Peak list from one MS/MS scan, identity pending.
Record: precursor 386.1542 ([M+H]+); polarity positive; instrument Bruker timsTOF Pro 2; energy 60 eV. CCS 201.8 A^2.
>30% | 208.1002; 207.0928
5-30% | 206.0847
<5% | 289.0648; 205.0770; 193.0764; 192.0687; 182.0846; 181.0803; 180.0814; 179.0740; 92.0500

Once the [M+H]+ adduct is accounted for, M = 386.1542 - 1.0073 = 385.1469 Da.
A 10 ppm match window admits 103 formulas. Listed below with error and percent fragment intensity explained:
C18H17F2N7O +1.7 ppm, 100%
C20H23N3O3S +2.4 ppm, 100%
C19H25ClFNO4 +3.4 ppm, 100%
C10H21F2N9O3S +3.4 ppm, 100%
Coverage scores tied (C20H23N3O3S, C18H17F2N7O); formula set to C20H23N3O3S (+2.4 ppm, RDBE 11).
Annotated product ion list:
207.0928 C14H11N2+, loss of C6H13NO3S
205.0770 C14H9N2+, loss of C6H15NO3S
The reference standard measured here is 2,6-dimethyl-4-(3-{8-methylimidazo[1,2-a]pyridin-2-yl}benzenesulfonyl)morpholine, C20H23N3O3S, Cc1cccn2cc(-c3cccc(S(=O)(=O)N4CC(C)OC(C)C4)c3)nc12.
